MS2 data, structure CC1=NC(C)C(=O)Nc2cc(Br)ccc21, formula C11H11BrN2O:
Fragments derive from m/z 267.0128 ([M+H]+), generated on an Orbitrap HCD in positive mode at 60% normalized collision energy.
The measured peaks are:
- > 30 %: 117.0574 143.0731 221.9917
- 5–30 %: 195.9759 90.0464 170.0842 119.0731
- ≤ 5 %: 249.0025 142.0653 222.9870 145.0762 42.0339 146.0601 118.0652 144.0683 44.0496
